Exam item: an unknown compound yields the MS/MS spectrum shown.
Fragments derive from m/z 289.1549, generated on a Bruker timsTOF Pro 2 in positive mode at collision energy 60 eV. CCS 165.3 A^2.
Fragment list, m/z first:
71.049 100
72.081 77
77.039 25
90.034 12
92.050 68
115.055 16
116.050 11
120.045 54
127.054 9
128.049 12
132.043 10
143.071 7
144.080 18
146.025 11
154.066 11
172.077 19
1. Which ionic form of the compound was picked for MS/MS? [M+H]+
2. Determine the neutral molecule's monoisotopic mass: 288.1474
3. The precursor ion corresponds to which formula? C16H21N2O3+
4. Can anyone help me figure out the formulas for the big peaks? 120.045 C7H6NO+, 92.050 C6H6N+, 77.039 C6H5+, 72.081 C4H10N+, 71.049 C4H7O+
5. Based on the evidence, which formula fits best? C16H20N2O3
6. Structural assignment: O=C(Nc1ccccc1C(=O)N1CCCC1)C1CCCO1
7. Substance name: N-[2-(pyrrolidine-1-carbonyl)phenyl]oxolane-2-carboxamide
